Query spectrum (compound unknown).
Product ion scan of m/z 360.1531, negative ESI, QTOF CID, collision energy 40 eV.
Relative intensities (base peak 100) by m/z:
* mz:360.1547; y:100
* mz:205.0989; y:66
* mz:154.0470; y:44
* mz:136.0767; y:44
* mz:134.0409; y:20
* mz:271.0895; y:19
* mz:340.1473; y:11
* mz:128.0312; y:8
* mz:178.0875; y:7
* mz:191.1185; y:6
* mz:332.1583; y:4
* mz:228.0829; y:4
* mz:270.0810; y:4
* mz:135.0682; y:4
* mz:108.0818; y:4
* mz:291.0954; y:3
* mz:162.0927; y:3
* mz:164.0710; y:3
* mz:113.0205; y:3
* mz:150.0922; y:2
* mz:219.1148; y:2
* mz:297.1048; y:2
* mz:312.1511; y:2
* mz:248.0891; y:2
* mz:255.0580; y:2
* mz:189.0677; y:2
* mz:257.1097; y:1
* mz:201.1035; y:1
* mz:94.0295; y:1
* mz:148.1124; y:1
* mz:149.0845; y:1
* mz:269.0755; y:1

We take [M-H]-, so the intact neutral weighs 360.1531 + 1.0073 = 361.1604 Da.
Elemental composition C19H21F2N3O2 (+0.5 ppm, RDBE 10), picked from 64 formulas within 10 ppm.
Assign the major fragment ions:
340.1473 C19H19FN3O2-, loss of hydrogen fluoride (FH)
205.0989 C11H13N2O2-, loss of C8H7F2N
178.0875 C10H12NO2-, loss of C9H8F2N2
154.0470 C8H6F2N-, loss of C11H14N2O2
136.0767 C8H10NO-, loss of C11H10F2N2O
134.0409 C8H5FN-, loss of C11H15FN2O2
128.0312 C6H4F2N-, loss of C13H16N2O2
Best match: CC(C)c1cc(C(=O)N2CCN(c3cc(F)ccc3F)CC2)cc(O)n1 [C19H21F2N3O2]
